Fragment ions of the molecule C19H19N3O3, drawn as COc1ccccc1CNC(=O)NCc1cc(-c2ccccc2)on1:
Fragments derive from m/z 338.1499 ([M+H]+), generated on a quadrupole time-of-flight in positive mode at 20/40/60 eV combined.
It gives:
77.039	57
91.055	877
93.070	39
121.065	999
175.086	142
Collision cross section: 261.1
